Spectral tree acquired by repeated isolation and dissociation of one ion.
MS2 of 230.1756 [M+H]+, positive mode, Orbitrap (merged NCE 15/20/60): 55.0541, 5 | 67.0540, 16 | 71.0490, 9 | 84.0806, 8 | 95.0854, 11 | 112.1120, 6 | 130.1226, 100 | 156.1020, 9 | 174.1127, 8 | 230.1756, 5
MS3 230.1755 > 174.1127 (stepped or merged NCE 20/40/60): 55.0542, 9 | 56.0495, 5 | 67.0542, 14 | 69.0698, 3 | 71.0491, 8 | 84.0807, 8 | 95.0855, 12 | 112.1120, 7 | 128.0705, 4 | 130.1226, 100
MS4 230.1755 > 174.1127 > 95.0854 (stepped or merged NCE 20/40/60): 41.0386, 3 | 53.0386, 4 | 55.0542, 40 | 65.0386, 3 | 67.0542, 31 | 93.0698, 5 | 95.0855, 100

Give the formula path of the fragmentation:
C12H24NO3+ -(C4H8)-> C8H16NO3+ -(CH5NO3)-> C7H11+
Q: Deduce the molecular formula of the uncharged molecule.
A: C12H23NO3
Q: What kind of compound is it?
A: Organoheterocyclic compounds > Piperidines > Piperidinecarboxylic acids and derivatives
Q: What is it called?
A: Icaridin
Q: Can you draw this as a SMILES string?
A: CCC(C)OC(=O)N1CCCCC1CCO
